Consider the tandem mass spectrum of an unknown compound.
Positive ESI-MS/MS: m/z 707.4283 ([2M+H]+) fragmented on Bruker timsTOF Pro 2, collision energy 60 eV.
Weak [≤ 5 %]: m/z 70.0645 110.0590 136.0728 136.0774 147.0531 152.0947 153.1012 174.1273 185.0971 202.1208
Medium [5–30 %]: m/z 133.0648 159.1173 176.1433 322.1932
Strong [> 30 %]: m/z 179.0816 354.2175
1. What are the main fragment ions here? 354.2175 C21H28N3O2+; 322.1932 C20H24N3O+; 179.0816 C9H11N2O2+; 176.1433 C12H18N+; 159.1173 C12H15+
2. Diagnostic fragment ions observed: 70.0645 = pyrrolinium (proline/pyrrolidine immonium)
3. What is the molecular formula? C21H27N3O2
4. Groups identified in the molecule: methoxy; urea; benzene ring; pyridine; pyrrolidine
5. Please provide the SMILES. COc1cnccc1C(C)NC(=O)N1CCCC1c1c(C)cccc1C
